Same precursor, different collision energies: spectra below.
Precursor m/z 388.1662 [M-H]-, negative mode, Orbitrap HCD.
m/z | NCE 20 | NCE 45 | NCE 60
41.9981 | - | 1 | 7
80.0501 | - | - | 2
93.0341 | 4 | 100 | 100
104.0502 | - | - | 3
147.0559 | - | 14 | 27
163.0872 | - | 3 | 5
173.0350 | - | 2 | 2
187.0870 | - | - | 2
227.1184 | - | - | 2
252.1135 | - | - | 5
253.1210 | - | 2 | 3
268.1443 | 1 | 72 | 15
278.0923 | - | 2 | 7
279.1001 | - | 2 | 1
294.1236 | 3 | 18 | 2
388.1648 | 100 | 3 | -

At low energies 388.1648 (C23H22N3O3-) dominates the spectrum; 93.0341 (C6H5O-) does so at high energies.
fragments: 294.1236 C17H16N3O2-; 268.1443 C16H18N3O-; 147.0559 C8H7N2O-; 93.0341 C6H5O-
formula: C23H23N3O3
class: Benzenoids > Benzene and substituted derivatives > Anilides
smiles: Cc1ccc(NC(=O)c2cccc(N(C)C)c2)cc1NC(=O)c1ccc(O)cc1
